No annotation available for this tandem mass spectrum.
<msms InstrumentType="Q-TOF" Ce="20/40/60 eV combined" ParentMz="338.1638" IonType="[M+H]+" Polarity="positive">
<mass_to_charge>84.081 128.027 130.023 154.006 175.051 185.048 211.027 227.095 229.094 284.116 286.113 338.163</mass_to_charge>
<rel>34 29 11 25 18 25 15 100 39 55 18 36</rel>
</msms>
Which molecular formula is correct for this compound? C17H24ClN3O2. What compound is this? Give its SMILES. CC(C)N(C)C(=O)c1ccc(Cl)c(NC(=O)CNCC2CC2)c1.
